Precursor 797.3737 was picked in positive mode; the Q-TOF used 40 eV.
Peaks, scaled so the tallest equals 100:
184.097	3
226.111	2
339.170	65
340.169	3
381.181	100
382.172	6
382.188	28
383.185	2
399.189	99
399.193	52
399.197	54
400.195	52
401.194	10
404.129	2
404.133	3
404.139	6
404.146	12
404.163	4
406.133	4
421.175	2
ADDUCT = [2M+H]+
FORMULA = C22H26N2O5
SMILES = CCc1ccc(-c2cc(C(=O)N3CC4(CCOCC4)CC3CC(=O)O)no2)cc1
